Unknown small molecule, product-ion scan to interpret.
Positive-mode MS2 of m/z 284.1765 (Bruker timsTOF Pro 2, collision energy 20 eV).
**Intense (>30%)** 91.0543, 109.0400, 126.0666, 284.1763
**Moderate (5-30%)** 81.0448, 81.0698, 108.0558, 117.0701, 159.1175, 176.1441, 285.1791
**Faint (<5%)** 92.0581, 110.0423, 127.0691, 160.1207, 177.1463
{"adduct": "[M+H]+", "formula": "C17H21N3O", "smiles": "c1(CC(=O)NCC2(Cc3ccccc3)CCC2)ccn[nH]1"}
